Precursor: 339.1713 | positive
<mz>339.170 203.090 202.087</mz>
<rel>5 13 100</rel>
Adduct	[M+H]+
Formula	C20H22N2O3
Fragments	202.087 C12H12NO2+
Groups	amide; lactam; methoxy; benzene ring
Smiles	COc1ccc(C)cc1NC(=O)c1ccc(CN2CCCC2=O)cc1
Name	N-(2-methoxy-5-methylphenyl)-4-[(2-oxopyrrolidin-1-yl)methyl]benzamide
Instrument	Bruker timsTOF Pro 2
Collision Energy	20 eV
Ccs	190.4
